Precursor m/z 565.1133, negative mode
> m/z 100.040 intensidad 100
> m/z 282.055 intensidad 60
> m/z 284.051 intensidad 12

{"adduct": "[2M-H]-", "neutral_mass": "283.0611", "formula": "C13H14ClNO4", "groups": "carboxylic acid, amide, methoxy, benzene ring, aryl chloride", "smiles": "OC(=O)C1(NC(=O)Cc2cc(Cl)ccc2OC)CC1", "name": "1-[2-(5-chloro-2-methoxyphenyl)acetamido]cyclopropane-1-carboxylic acid", "instrument": "Bruker timsTOF Pro 2", "collision_energy": "40 eV", "ccs": "224.8"}
